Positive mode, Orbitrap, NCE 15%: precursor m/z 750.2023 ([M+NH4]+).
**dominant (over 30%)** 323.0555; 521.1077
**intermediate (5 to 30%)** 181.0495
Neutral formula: C37H32O16. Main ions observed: 521.1077 C27H21O11+; 323.0555 C18H11O6+; 181.0495 C9H9O4+. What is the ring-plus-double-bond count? 22. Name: 9''-Methyl salvianolate B. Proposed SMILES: COC(=O)C(Cc1ccc(O)c(O)c1)OC(=O)C1c2c(C=CC(=O)OC(Cc3ccc(O)c(O)c3)C(=O)O)ccc(O)c2OC1c1ccc(O)c(O)c1.
